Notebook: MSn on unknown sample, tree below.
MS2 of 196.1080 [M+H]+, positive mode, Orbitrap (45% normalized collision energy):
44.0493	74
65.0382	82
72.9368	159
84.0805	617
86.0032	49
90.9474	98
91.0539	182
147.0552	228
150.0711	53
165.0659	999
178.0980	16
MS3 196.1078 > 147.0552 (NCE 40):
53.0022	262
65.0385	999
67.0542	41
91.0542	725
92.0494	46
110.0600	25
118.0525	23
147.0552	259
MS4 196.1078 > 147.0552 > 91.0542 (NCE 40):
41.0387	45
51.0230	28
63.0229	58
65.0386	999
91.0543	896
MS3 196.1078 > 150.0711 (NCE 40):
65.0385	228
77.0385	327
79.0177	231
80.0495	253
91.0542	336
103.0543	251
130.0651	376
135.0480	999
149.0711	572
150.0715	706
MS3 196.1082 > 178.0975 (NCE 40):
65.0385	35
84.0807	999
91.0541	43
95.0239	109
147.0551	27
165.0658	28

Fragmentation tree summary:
C9H14N3O2+ -(CH7NO)-> C8H7N2O+ -(CN2O)-> C7H7+
C9H14N3O2+ -(H2O)-> C9H12N3O+
formula	C9H13N3O2
smiles	CN1CCCC1c1cc(C(=O)O)n[nH]1
